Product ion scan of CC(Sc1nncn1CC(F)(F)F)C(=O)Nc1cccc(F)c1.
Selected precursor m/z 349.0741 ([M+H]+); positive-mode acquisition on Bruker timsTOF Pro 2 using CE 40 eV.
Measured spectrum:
69.0450 : 4, 91.0545 : 4, 112.0556 : 3, 118.0657 : 5, 138.0718 : 81, 152.0435 : 11, 164.0511 : 6, 166.0663 : 4, 184.0155 : 11, 210.0311 : 100, 212.0269 : 6, 238.0262 : 12
